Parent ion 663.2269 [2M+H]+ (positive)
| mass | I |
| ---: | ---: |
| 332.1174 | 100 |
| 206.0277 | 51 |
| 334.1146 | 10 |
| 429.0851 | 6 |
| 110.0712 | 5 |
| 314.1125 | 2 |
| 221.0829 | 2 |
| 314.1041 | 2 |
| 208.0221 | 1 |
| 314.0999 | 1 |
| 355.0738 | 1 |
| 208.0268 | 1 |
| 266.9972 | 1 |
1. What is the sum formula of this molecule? C15H17N5O2S
2. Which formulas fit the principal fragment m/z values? 332.1174 C15H18N5O2S+, 110.0712 C5H8N3+
3. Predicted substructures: amide, lactam, thioether, benzene ring
4. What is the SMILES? Cc1nc(CCNC(=O)c2ccc3c(c2)NC(=O)C(C)S3)n[nH]1
5. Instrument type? Bruker timsTOF Pro 2
6. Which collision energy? stepped 20/40/60 eV
7. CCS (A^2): 236.3
